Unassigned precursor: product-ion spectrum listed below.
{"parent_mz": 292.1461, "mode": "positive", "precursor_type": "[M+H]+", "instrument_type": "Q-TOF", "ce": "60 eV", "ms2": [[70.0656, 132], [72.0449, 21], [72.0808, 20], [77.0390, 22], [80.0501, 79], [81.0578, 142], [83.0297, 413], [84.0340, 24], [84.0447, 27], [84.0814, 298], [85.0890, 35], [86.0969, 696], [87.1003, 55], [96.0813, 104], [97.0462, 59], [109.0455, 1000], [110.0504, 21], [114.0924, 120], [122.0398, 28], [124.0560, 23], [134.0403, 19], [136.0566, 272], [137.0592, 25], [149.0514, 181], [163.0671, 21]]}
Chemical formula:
C15H18FN3O2
What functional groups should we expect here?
tertiary amine; benzene ring; morpholine; aryl fluoride
Putative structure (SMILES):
Cc1ccc(-c2noc(C3CN(C)CC(C)O3)n2)cc1F
